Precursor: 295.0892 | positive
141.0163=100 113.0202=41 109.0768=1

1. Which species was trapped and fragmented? [M+H]+
2. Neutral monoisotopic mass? 294.0816
3. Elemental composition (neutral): C14H12F2N2O3
4. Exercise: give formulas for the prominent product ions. 141.0163 C7H3F2O+, 113.0202 C6H3F2+
5. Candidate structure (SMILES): C1(=O)CC(N(C(=O)c2ccc(F)c(F)c2)C2CC2)C(=O)N1
6. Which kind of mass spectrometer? Bruker timsTOF Pro 2
7. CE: stepped 20/40/60 eV
8. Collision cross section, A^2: 159.4
